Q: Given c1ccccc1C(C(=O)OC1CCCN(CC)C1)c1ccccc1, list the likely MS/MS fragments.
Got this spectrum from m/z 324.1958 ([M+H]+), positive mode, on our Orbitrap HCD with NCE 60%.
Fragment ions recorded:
167.086 <100> 112.112 <46> 84.081 <43> 165.070 <19> 152.062 <17> 56.049 <8> 166.078 <7> 58.065 <7>
